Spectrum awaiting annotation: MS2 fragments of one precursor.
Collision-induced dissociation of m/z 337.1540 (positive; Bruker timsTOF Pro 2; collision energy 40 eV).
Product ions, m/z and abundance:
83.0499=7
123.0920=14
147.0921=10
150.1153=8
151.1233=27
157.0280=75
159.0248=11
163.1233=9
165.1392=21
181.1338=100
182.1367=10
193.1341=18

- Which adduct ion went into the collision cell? [M+H]+
- Which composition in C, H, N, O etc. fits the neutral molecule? C15H21ClN6O
- Enter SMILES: Cc1nn(C)c(C)c1C1OCCC1CNc1ncnc(N)c1Cl
